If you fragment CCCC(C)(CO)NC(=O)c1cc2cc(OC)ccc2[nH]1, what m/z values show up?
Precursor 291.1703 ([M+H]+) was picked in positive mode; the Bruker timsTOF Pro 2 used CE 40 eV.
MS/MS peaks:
105.058:30[C7H7N+] 116.050:55[C8H6N+] 117.058:85[C8H7N+] 119.050:263 133.053:324[C8H7NO+] 146.061:644[C9H8NO+] 148.076:585[C9H10NO+] 174.056:999[C10H8NO2+]
CCS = 174.2
